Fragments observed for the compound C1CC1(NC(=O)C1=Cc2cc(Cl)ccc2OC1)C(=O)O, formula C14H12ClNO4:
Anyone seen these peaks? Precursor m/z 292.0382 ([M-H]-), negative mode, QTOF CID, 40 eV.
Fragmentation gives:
peak_list <- data.frame(x = c(108.0455, 129.0343, 137.0168, 140.0017, 162.9947, 165.0110, 167.0271, 192.0246),
  intensity = c(8, 36, 12, 8, 15, 100, 11, 8),
  assignment = c("C6H6NO-", "C9H5O-", "C8H6Cl-", NA, "C9H4ClO-", "C9H6ClO-", "C9H8ClO-", NA))
CCS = 169.1
